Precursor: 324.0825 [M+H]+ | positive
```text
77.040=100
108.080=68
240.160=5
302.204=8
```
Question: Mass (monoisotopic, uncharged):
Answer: 323.0762
Question: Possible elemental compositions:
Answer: C9H9F4N7O2 (-0.5 ppm), C14H17N3O2S2 (-3.1 ppm), C7H19Cl2N5O5 (-3.4 ppm), C8H15FN7O2PS (+7.0 ppm), C9H17N5O4S2 (+9.4 ppm); 76 CHNOPSFCl formulas within 10 ppm
Question: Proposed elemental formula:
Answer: C14H17N3O2S2
Question: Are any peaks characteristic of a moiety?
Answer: 77.040 = phenyl
Question: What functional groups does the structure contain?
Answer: primary amine, sulfonamide, benzene ring, thiazole
Question: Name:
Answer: 4-[2-(1-aminocyclopentyl)-1,3-thiazol-4-yl]benzene-1-sulfonamide
Question: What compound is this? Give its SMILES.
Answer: NC1(c2nc(-c3ccc(S(N)(=O)=O)cc3)cs2)CCCC1
Question: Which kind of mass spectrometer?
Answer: Bruker timsTOF Pro 2
Question: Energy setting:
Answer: 60 eV
Question: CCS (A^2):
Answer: 219.5
